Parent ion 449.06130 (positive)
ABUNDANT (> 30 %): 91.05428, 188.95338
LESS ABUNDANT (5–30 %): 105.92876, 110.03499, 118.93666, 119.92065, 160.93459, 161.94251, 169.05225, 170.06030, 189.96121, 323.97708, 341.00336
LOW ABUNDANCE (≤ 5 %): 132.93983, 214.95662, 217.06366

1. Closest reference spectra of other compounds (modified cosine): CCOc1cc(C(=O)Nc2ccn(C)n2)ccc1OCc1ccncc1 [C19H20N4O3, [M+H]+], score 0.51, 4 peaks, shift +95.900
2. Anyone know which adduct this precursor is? [M+H]+
3. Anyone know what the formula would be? C22H17BrN4O2
4. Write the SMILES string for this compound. O=c1[nH]ncc(NN=Cc2c(OCc3ccccc3)ccc3ccccc23)c1Br
5. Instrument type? Orbitrap ID-X
6. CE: NCE 60%
